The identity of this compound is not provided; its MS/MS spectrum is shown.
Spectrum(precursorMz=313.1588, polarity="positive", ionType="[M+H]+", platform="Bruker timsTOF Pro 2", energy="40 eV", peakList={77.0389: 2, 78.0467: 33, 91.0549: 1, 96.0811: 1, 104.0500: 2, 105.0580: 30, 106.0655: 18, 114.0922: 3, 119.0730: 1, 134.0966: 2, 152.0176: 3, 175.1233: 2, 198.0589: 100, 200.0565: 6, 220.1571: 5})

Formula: C15H24N2O3S
Groups: tertiary amine, aniline nitrogen, sulfonamide, benzene ring, morpholine
Smiles: CCS(=O)(=O)Nc1cccc(CN2CC(C)OC(C)C2)c1
